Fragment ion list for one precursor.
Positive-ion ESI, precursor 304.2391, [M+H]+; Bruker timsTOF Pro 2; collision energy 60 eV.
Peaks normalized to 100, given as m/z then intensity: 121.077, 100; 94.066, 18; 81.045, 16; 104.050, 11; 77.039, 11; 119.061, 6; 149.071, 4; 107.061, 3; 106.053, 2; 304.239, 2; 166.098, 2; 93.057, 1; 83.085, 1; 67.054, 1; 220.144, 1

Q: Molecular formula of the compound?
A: C18H29N3O
Q: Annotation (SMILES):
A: CC(C)(CNC(=O)C1CCn2cncc2C1)C1CCCCC1
Q: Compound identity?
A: N-(2-cyclohexyl-2-methylpropyl)-5H,6H,7H,8H-imidazo[1,5-a]pyridine-7-carboxamide
